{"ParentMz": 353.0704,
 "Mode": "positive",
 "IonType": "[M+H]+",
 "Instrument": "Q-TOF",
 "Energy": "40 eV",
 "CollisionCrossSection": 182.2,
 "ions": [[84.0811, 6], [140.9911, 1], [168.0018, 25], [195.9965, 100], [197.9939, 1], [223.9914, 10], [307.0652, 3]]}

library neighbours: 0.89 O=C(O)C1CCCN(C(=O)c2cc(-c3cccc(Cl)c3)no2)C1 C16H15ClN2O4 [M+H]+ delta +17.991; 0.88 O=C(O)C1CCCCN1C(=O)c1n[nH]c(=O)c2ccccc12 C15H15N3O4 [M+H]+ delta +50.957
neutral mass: 352.0626
formula: C16H14ClFN2O4
fragments: 223.9914 C10H4ClFNO2+, 195.9965 C9H4ClFNO+, 168.0018 C8H4ClFN+
smiles: CC1(C(=O)O)CCN(C(=O)c2cc(-c3cccc(Cl)c3F)no2)C1
name: 1-[3-(3-chloro-2-fluorophenyl)-1,2-oxazole-5-carbonyl]-3-methylpyrrolidine-3-carboxylic acid
